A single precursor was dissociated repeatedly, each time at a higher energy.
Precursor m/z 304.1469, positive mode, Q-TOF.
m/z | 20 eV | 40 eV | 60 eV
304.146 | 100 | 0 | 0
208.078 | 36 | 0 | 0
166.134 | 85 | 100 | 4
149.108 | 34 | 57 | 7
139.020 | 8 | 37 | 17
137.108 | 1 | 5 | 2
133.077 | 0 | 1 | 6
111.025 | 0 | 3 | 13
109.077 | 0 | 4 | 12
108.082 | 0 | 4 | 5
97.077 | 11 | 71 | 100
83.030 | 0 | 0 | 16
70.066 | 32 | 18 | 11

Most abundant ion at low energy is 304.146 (C16H19FN3O2+); at high energy it is 97.077 (C5H9N2+).
In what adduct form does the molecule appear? [M+H]+
Annotate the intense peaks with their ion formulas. 208.078 C11H11FNO2+, 139.020 C7H4FO2+, 111.025 C6H4FO+, 97.077 C5H9N2+, 83.030 C5H4F+, 70.066 C4H8N+
What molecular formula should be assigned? C16H18FN3O2
Assigned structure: Cc1c(C2CCCN2C(=O)c2cc(F)ccc2O)cnn1C
